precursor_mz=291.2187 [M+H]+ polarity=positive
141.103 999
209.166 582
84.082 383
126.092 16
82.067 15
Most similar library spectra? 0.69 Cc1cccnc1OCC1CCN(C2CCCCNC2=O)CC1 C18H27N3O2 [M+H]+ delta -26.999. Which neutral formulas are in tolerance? C16H26N4O (+2.6 ppm), C15H31ClN2O (-3.7 ppm), C16H34S2 (+4.2 ppm), C15H30O5 (+7.2 ppm), C9H23FN10 (+7.9 ppm); 8 CHNOPSFCl formulas within 10 ppm. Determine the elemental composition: C16H26N4O. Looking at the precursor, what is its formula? C16H27N4O+. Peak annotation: 209.166 C12H21N2O+, 141.103 C7H13N2O+, 84.082 C5H10N+. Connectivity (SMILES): Cc1nccn1CC1CCCN1C(=O)N(C)C1CCCC1. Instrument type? Bruker timsTOF Pro 2. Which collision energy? 40 eV. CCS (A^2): 169.2.
